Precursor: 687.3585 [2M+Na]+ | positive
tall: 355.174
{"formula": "C17H24N4O3", "precursor_ion": "C34H48N8NaO6+", "rdbe": "8", "instrument": "Bruker timsTOF Pro 2", "collision_energy": "20 eV", "ccs": "258.4"}
